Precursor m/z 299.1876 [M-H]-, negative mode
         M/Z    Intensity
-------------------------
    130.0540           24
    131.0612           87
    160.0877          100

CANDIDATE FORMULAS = C17H24N4O (-0.4 ppm), C17H32S2 (+1.1 ppm), C14H25FN4O2 (-4.3 ppm), C11H26F2N4O3 (-8.1 ppm); 12 CHNOPSFCl formulas within 10 ppm
FORMULA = C17H24N4O
FRAGMENTS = 160.0877 C9H10N3-, 131.0612 C8H7N2-, 130.0540 C8H6N2-
SMILES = CC1CCCCC1NC(=O)NCCc1nc2ccccc2[nH]1
INSTRUMENT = Bruker timsTOF Pro 2
COLLISION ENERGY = 40 eV
CCS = 187.6
